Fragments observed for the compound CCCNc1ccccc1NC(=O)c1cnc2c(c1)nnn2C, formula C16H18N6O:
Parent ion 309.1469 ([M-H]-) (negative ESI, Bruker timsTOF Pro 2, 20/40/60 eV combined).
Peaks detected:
90.0225:33 91.0303:55 105.0464:5[C6H5N2-] 117.0462:16[C7H5N2-] 118.0173:4 132.0338:7[C5H2N5-] 145.0770:3[C9H9N2-] 175.0879:46[C10H11N2O-] 208.0522:3 233.0848:2 237.0789:42[C13H9N4O-] 249.1150:3 251.0945:16 266.1159:5 309.1473:100[C16H17N6O-]
Collision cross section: 178.9
